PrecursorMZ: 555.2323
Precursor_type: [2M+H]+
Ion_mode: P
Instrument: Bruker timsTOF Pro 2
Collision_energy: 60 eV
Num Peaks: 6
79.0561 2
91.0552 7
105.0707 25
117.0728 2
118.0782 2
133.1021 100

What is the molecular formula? C15H19NO2S
Proposed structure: Cc1cc(CS(=O)Cc2ccc(C(C)C)cc2)no1
Title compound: 5-methyl-3-({[4-(propan-2-yl)phenyl]methanesulfinyl}methyl)-1,2-oxazole
